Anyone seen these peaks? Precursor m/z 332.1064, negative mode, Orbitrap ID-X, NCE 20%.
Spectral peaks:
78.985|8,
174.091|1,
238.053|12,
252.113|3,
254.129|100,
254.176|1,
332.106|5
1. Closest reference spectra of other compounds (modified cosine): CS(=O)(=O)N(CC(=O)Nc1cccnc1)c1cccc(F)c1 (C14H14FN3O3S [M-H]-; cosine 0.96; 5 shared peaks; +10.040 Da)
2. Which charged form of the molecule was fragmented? [M-H]-
3. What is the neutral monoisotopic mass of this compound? 333.1147
4. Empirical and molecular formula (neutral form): C16H19N3O3S
5. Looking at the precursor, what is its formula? C16H18N3O3S-
6. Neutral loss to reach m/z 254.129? CH2O2S
7. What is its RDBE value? 9
8. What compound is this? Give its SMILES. C(C(=O)Nc1cccnc1)N(c1cc(C)ccc1C)S(C)(=O)=O
